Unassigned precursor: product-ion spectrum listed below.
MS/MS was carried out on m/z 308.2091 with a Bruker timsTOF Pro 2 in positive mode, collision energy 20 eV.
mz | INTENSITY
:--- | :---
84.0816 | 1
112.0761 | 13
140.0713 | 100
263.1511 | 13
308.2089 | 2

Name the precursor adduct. [M+H]+
Observed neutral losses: C2H7N (dimethylamine or ethylamine) to 263.1511
Which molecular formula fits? C15H25N5O2
Proposed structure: CN(C)C(CNC(=O)CN1CCCCC1=O)c1cnn(C)c1
